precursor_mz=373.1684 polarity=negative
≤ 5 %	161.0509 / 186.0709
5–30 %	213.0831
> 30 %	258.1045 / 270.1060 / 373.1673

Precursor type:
[M-H]-
Which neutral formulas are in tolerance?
C19H23FN4O3 (+0.7 ppm), C22H30OS2 (+5.0 ppm), C17H20F2N8 (-5.9 ppm); 79 CHNOPSFCl formulas within 10 ppm
Candidate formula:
C19H23FN4O3
What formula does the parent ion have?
C19H22FN4O3-
Output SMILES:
COC(C)C(=O)NCC1CC(=O)N(C)C1c1cnn(-c2ccc(F)cc2)c1
Instrument:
Bruker timsTOF Pro 2
Collision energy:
20 eV
CCS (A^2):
191.1
